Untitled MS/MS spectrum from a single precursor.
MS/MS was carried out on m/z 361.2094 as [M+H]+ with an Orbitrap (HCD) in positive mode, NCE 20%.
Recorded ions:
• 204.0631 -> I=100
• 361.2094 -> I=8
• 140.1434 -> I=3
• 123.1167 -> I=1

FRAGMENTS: 204.0631 C9H9F3NO+, 140.1434 C9H18N+
FORMULA: C18H27F3N2O2
RDBE: 5
SMILES: C1CCCCC1C(CCO)NC(=O)c1cc(C)n(CC(F)(F)F)c1C
